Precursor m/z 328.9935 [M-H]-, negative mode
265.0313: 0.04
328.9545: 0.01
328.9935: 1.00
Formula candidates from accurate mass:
C15H6O9 (-1.2 ppm), C17H9ClFO2P (-1.5 ppm), C13H12Cl2N2O2S (+3.4 ppm); 60 CHNOPSFCl formulas within 5 ppm
What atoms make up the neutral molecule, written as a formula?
C13H12Cl2N2O2S
What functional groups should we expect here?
aniline nitrogen; sulfonamide; benzene ring; pyridine; aryl chloride
Proposed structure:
c1c(S(=O)(=O)Nc2cc(C)cc(C)c2)cnc(Cl)c1Cl
Instrument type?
Orbitrap ID-X
Which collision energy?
NCE 20%
